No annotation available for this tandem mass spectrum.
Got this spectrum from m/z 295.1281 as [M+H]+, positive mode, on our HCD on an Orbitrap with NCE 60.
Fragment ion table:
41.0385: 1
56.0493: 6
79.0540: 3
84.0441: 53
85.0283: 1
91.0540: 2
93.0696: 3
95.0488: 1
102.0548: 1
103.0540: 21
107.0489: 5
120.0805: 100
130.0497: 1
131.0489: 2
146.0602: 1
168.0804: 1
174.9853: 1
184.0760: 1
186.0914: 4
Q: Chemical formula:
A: C14H18N2O5
Q: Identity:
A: H-gamma-glu-phe-oh
Q: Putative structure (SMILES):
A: NC(CCC(=O)NC(Cc1ccccc1)C(=O)O)C(=O)O
Q: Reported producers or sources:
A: Allium sativum, Allium cepa
